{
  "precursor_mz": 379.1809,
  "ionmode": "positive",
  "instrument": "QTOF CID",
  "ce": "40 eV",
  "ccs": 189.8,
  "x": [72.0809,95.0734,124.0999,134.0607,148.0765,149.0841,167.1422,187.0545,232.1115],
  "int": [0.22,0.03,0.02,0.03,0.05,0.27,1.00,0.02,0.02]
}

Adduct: [M+H]+
Neutral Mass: 378.1726
Precursor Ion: C18H27N4O3S+
Fragments: 148.0765 C9H10NO+, 134.0607 C8H8NO+, 72.0809 C4H10N+
Formula: C18H26N4O3S
Groups: tertiary amine; aniline nitrogen; sulfonamide; benzene ring; pyrazole
Smiles: Cc1ccc2c(c1)OCCN2S(=O)(=O)c1c(C)nn(CCN(C)C)c1C
